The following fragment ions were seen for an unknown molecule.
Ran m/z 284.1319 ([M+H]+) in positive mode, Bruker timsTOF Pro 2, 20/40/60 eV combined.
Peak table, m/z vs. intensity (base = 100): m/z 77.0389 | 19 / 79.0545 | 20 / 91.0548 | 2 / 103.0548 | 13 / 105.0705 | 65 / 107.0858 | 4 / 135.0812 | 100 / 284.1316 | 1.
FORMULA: C14H21NO3S
SMILES: COc1ccc(C)cc1CN(C)C1CCS(=O)(=O)C1
NAME: 3-{[(2-methoxy-5-methylphenyl)methyl](methyl)amino}-1lambda6-thiolane-1,1-dione
